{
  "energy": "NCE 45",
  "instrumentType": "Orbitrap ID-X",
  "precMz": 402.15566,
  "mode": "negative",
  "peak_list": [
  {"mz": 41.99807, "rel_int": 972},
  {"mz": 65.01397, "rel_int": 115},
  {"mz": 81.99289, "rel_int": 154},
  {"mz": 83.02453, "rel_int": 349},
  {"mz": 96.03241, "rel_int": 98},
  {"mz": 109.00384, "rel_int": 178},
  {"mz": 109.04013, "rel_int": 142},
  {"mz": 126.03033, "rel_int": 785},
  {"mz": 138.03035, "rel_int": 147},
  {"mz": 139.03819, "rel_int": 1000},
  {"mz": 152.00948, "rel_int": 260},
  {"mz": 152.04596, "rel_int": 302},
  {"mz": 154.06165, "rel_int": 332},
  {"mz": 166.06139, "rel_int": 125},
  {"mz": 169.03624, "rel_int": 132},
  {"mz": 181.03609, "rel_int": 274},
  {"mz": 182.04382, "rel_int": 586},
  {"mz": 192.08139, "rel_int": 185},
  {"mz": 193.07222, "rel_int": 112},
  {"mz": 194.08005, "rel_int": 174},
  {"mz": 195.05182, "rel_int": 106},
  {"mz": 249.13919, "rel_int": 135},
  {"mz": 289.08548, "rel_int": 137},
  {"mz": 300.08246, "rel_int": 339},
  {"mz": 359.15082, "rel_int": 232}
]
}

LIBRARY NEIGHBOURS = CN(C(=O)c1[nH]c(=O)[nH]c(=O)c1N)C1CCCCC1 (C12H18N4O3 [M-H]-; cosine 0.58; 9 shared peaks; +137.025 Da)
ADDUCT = [M-H]-
CANDIDATE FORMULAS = C20H20F3N5O (+2.3 ppm), C22H21N5O3 (-3.7 ppm), C12H24F3N7O3S (+4.0 ppm); 55 CHNOPSFCl formulas within 5 ppm
FORMULA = C22H21N5O3
FRAGMENTS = 139.03819 C5H5N3O2-, 126.03033 C4H4N3O2-, 41.99807 CNO-
RDBE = 15
SMILES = c1cccc2c1-c1ccccc1C2N1CCN(C(=O)c2[nH]c(=O)[nH]c(=O)c2N)CC1
